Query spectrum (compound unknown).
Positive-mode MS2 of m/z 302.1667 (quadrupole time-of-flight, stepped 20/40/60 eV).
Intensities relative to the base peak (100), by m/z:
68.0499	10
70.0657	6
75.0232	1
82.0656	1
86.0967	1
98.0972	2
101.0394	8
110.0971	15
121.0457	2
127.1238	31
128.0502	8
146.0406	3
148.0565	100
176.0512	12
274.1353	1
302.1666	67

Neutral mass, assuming [M+H]+: 302.1667 - 1.0073 = 301.1594 Da.
For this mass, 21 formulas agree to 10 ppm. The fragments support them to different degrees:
C17H20FN3O +1.3 ppm, 99%
C7H18F3N9O +2.6 ppm, 94%
C10H17F2N9 +6.4 ppm, 89%
Fragment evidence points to C17H20FN3O; deviation +1.3 ppm, 9 rings plus double bonds.
Fragments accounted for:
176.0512 C10H7FNO+, loss of C7H14N2
148.0565 C9H7FN+, loss of C8H14N2O
127.1238 C7H15N2+, loss of C10H6FNO
110.0971 C7H12N+, loss of C10H9FN2O
70.0657 C4H8N+, loss of C13H13FN2O; pyrrolinium (proline/pyrrolidine immonium)
68.0499 C4H6N+, loss of C13H15FN2O
Substructure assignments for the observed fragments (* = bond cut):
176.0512 *C(=O)Cc1c[nH]c2cc(F)ccc12
148.0565 *Cc1c[nH]c2cc(F)ccc12
127.1238 *N(C1CC1)C1CCNC1
70.0657 *C1CCNC1
Conclusion: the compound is O=C(Cc1c[nH]c2cc(F)ccc12)N(C1CC1)C1CCNC1, formula C17H20FN3O.
